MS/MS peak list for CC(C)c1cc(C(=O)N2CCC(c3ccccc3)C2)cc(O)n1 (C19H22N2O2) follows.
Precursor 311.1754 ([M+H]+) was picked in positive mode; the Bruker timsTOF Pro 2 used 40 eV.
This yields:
big peaks (> 30 %): [131.086 [C10H11+]	138.092 [C8H12NO+]	146.097 [C10H12N+]	164.071 [C9H10NO2+]	311.175 [C19H23N2O2+]]
mid-size peaks (5–30 %): [91.055 [C7H7+]	93.070 [C7H9+]	119.050 [C8H7O+]	123.069 [C7H9NO+]	136.077 [C8H10NO+]	295.144 [C18H19N2O2+]	296.151 [C18H20N2O2+]]
Ion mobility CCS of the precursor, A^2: 178.7
